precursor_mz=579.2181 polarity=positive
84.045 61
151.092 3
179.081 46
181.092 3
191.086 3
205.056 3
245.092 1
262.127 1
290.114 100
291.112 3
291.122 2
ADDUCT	[2M+H]+
NEUTRAL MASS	289.1063
FORMULA	C14H15N3O4
SMILES	CC1Oc2ccc(NC(=O)C3CCC(=O)N3)cc2NC1=O
INSTRUMENT	Bruker timsTOF Pro 2
COLLISION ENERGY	stepped 20/40/60 eV
CCS	229.9
